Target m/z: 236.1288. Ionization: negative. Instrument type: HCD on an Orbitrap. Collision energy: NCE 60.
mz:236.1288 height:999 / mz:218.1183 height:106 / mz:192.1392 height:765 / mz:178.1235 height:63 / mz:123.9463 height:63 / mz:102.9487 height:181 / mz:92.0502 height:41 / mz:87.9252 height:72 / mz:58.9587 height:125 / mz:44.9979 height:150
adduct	[M-H]-
formula	C13H19NO3
fragments	218.1183 C13H16NO2-, 192.1392 C12H18NO-, 44.9979 CHO2-
neutral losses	H2O (water) to 218.1183; CO2 (carbon dioxide) to 192.1392
smiles	O=C(O)CNC(=O)C12CC3CC(CC(C3)C1)C2
